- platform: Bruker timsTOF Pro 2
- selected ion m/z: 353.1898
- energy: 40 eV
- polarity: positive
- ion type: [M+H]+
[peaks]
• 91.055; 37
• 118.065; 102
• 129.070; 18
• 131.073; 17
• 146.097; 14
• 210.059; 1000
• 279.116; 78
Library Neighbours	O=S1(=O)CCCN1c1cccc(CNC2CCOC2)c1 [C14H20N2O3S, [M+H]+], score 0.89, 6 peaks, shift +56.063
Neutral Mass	352.1821
Candidate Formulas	C8H24ClF3N10 (-0.2 ppm), C18H28N2O3S (+1.3 ppm), C15H30Cl2N4O (+8.1 ppm); 44 CHNOPSFCl formulas within 10 ppm
Formula	C18H28N2O3S
Diagnostic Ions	91.055 = benzyl/tropylium
Groups	secondary amine; aniline nitrogen; sulfonamide; benzene ring
Name	2-(3-{[(2,2,5,5-tetramethyloxolan-3-yl)amino]methyl}phenyl)-1lambda6,2-thiazolidine-1,1-dione
Smiles	CC1(C)CC(NCc2cccc(N3CCCS3(=O)=O)c2)C(C)(C)O1
